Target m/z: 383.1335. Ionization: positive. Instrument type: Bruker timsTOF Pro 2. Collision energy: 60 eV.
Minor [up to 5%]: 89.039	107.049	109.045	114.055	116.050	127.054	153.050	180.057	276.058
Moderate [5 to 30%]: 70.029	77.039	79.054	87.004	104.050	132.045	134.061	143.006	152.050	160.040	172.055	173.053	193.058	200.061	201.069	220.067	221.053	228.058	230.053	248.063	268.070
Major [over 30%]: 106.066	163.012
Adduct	[M+H]+
Candidate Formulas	C16H24F2O6S (+0.2 ppm), C17H17F3N4O3 (+2.5 ppm), C21H20FN2O2P (+4.1 ppm); 139 CHNOPSFCl formulas within 10 ppm
Formula	C17H17F3N4O3
Fragments	163.012 C5H2F3N2O+; 143.006 C5HF2N2O+; 106.066 C7H8N+
Diagnostic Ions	77.039 = phenyl
Smiles	Cc1ccc(NC(=O)c2[nH]ncc2C(F)(F)F)cc1C(=O)N1CCOCC1
Name	N-[4-methyl-3-(morpholine-4-carbonyl)phenyl]-4-(trifluoromethyl)-1H-pyrazole-5-carboxamide
